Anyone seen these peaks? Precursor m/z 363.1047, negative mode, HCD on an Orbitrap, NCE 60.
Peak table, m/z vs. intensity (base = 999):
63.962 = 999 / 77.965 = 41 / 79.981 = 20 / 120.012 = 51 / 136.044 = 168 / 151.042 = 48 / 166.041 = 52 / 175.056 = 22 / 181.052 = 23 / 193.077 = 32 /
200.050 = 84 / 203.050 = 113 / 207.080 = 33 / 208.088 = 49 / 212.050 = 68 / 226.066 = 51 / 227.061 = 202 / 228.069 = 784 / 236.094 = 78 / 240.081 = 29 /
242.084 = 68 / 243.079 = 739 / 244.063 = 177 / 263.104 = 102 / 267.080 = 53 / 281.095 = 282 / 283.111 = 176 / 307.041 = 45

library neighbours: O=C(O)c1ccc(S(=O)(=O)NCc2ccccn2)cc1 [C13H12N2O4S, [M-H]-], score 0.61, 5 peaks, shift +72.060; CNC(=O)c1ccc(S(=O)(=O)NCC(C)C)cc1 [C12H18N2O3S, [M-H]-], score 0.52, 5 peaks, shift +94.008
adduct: [M-H]-
formula: C15H17FN6O2S
class: Organoheterocyclic compounds > Pyridines and derivatives > Bipyridines and oligopyridines
smiles: CC(C)(C)NS(=O)(=O)c1cncc(-c2cc(F)c3nc(N)nn3c2)c1
